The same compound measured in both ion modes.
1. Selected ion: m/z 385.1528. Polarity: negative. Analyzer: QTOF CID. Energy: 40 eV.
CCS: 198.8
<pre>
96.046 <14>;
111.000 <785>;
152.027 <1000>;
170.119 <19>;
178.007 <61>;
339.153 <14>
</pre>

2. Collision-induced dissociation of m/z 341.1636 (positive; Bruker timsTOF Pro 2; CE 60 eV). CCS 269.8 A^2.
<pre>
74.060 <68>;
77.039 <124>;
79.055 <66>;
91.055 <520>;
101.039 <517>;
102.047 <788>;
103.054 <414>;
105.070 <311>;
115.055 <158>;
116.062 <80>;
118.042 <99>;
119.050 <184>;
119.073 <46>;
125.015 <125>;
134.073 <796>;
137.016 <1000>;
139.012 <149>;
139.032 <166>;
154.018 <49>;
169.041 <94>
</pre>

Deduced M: 340.1546 from 385.1528 as [M+HCOO]-, 340.1563 from 341.1636 as [M+H]+.
{"formula": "C17H25ClN2O3", "fragments": "from the [M+HCOO]- precursor, 178.007 C9H5ClNO-, 152.027 C8H7ClN-, 111.000 C6H4Cl-", "smiles": "COCC(NC(=O)NC1CCOC(C)(C)C1)c1ccc(Cl)cc1"}
